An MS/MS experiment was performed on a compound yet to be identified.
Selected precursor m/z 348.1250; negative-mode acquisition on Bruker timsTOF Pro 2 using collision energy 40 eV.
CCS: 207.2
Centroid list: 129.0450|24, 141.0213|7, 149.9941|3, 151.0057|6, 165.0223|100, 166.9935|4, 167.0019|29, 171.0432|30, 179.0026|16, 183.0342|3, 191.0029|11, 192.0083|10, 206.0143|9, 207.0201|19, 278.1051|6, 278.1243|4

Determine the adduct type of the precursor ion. [M-H]-. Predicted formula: C16H20ClN5O2. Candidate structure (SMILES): CC(=O)Nc1ccc(Cl)cc1NC(=O)c1cn(CCC(C)C)nn1.
